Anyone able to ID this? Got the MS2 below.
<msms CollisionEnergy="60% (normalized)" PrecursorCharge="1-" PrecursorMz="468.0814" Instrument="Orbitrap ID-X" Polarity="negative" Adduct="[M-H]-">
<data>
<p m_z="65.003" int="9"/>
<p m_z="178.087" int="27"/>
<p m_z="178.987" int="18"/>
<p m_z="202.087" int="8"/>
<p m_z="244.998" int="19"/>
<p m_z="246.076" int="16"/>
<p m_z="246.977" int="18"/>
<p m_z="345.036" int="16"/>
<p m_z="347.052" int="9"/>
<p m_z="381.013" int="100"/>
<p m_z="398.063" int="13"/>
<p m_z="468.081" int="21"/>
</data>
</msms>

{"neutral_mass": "469.0904", "precursor_ion": "C22H18ClF3NO5-", "fragments": "398.063 C21H11F3NO4-; 202.087 C12H12NO2-; 178.987 C7H3ClF3-", "formula": "C22H19ClF3NO5", "rdbe": "12", "class": "Flavones", "groups": "phenol; alcohol; tertiary amine; benzene ring; pyrrolidine; trifluoromethyl; aryl chloride", "smiles": "c1cc(C(F)(F)F)cc(Cl)c1-c1cc(=O)c2c(O)cc(O)c(C3CCN(C)C3CO)c2o1", "name": "Voruciclib"}
